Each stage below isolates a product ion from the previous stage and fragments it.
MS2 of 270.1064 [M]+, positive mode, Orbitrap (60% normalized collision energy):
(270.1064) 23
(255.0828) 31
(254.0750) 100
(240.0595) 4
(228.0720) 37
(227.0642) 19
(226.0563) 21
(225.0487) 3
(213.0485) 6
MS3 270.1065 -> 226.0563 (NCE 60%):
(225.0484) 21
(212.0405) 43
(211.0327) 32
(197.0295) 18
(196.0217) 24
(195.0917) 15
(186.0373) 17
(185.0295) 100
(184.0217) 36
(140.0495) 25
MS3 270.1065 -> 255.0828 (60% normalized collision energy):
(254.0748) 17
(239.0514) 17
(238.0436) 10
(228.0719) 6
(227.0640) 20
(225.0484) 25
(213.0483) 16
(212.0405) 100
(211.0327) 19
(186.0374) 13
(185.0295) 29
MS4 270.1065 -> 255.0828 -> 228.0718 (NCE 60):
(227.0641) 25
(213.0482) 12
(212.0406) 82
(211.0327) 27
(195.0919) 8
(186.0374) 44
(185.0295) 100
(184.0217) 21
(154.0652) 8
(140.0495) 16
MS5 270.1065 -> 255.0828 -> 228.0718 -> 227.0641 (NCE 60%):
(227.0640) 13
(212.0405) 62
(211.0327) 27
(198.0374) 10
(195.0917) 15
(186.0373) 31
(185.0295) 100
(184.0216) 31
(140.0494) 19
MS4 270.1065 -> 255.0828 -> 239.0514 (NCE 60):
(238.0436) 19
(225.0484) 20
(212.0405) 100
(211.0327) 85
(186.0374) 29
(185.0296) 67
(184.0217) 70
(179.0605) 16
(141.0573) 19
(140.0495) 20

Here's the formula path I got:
C15H16N3S+ -(C2H6N)-> C13H10N2S+
C15H16N3S+ -(CH3)-> C14H13N3S+ -(CHN)-> C13H12N2S+ -(H)-> C13H11N2S+
C15H16N3S+ -(CH3)-> C14H13N3S+ -(CH4)-> C13H9N3S+
{"formula": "C15H16N3S+", "smiles": "CNc1ccc2nc3ccc(=[N+](C)C)cc-3sc2c1"}
